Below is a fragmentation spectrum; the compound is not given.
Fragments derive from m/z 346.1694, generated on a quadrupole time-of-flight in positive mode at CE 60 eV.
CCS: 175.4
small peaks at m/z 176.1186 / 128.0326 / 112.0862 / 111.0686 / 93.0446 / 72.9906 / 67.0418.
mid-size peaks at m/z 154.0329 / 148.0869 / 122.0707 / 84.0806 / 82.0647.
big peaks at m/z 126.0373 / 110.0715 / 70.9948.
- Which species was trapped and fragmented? [M+H]+
- What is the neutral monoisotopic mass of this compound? 345.1623
- Identify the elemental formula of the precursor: C17H24N5OS+
- Peak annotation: 154.0329 C7H8NOS+, 126.0373 C6H8NS+, 110.0715 C5H8N3+
- Deduce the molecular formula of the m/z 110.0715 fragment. C5H8N3+
- How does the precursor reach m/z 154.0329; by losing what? C10H16N4
- Which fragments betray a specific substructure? 84.0806 = tetrahydropyridinium (piperidine type)
- From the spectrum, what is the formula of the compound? C17H23N5OS
- Sum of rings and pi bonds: 9
- Detected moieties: amide, aniline nitrogen, piperidine, thiazole
- Structure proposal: CCc1nc(CC(=O)N2CCC(Nc3ccc(C)nn3)CC2)cs1
